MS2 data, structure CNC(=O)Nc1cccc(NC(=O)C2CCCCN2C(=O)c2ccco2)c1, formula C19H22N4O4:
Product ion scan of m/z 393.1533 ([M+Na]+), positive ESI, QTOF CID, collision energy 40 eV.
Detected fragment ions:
Big peaks, over 30%: 375.1434 [C19H20N4NaO3+] 344.1006 [C18H15N3NaO3+] 282.0849 [C13H13N3NaO3+] 228.0641 [C11H11NNaO3+] 198.0652 [C11H8N3O+]
Mid-size peaks, 5 to 30%: 393.1537 [C19H22N4NaO4+] 362.1116 [C18H17N3NaO4+] 318.1230 251.0422
CCS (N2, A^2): 189.8
